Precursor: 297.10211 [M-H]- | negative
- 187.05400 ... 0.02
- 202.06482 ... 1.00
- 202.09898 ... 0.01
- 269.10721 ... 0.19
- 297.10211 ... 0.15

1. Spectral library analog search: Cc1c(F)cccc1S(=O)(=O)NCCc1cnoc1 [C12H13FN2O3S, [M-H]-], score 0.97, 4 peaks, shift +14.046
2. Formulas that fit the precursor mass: C12H18N4O3S (-1.9 ppm), C13H24Cl2O3 (-2.9 ppm), C14H19ClN2O3 (+3.2 ppm), C12H21ClF2N2S (+4.0 ppm); 17 CHNOPSFCl formulas within 5 ppm
3. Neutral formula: C12H18N4O3S
4. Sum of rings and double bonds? 6
5. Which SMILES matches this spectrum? CCn1nc(C)c(S(=O)(=O)NCCc2cnoc2)c1C
6. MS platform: Orbitrap ID-X
7. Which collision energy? NCE 20%
